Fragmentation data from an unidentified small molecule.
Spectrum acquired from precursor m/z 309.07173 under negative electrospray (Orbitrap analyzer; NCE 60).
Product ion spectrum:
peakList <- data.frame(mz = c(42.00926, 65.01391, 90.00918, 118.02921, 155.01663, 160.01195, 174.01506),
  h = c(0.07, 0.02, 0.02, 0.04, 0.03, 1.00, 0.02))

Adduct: [M-H]-
Formula: C12H9F3N6O
Groups: methoxy, benzene ring, pyrazole, trifluoromethyl
Smiles: COc1ccc(-n2nnnc2-c2cn[nH]c2C(F)(F)F)cc1
